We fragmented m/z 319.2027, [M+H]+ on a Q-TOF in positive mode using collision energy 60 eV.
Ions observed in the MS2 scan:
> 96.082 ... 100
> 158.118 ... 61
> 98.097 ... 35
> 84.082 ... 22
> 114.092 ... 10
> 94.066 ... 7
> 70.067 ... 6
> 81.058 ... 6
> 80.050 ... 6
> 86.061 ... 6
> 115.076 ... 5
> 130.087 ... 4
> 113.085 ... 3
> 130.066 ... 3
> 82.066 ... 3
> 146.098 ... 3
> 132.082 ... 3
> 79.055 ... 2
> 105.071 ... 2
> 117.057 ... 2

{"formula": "C18H26N2O3", "smiles": "O=C(CN1CCCC(OCCO)C1)N1CCc2ccccc2C1"}
